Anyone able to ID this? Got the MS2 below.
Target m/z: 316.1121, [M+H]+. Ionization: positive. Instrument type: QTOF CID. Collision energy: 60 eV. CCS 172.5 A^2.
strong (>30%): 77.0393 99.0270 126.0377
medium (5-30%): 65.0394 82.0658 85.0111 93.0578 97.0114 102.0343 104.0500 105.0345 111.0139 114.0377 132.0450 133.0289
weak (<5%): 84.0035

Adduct [M+H]+ -> M = 316.1121 - 1.0073 = 315.1048 Da
A 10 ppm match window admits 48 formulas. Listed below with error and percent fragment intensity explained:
C9H17N9S2 0.0 ppm, 100%
C16H17N3O2S +2.1 ppm, 100%
C11H18ClN7S +4.9 ppm, 100%
C13H15F2N3O4 +5.6 ppm, 100%
Peak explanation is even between C16H17N3O2S and C9H17N9S2. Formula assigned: C16H17N3O2S (+2.1 ppm, RDBE 10).
Candidate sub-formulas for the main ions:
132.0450 C8H6NO+, loss of C8H12N2OS
126.0377 C6H8NS+, loss of C10H10N2O2
114.0377 C5H8NS+, loss of C11H10N2O2
104.0500 C7H6N+, loss of C9H12N2O2S
102.0343 C7H4N+, loss of C9H14N2O2S
97.0114 C5H5S+, loss of C11H13N3O2
77.0393 C6H5+, loss of C10H13N3O2S; phenyl
Fragment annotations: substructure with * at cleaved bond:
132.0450 *Cc1noc2ccccc12
126.0377 *Cc1ncc(CC)s1
114.0377 *c1ncc(CC)s1
Our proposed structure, CCc1cnc(CN(C)C(=O)Cc2noc3ccccc23)s1, matches the formula C16H17N3O2S.
